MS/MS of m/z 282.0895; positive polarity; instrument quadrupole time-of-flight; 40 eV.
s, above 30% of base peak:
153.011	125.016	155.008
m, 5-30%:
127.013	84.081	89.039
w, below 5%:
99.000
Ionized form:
[M+H]+
Elemental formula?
C14H16ClNO3
Main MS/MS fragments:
153.011 C8H6ClO+; 125.016 C7H6Cl+; 89.039 C7H5+; 84.081 C5H10N+
Suggested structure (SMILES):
Cc1ccc(C(=O)N2CCCC2(C)C(=O)O)cc1Cl
